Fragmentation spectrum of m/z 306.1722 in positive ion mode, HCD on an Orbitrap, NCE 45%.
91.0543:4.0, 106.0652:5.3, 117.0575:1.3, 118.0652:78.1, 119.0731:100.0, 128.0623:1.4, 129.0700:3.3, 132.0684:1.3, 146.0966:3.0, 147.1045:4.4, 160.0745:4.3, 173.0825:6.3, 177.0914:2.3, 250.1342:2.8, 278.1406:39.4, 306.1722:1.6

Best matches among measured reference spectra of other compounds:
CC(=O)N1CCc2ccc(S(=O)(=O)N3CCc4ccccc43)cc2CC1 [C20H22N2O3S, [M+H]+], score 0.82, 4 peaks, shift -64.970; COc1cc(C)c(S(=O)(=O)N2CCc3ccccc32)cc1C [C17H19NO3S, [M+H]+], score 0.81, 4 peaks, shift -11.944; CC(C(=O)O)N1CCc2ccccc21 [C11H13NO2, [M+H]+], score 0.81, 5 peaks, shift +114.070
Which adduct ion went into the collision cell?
[M+H]+
Which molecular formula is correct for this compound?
C18H19N5
Annotation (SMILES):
c1cc(NCc2ccc(C3CCC3)nc2)cc(-c2ncn[nH]2)c1
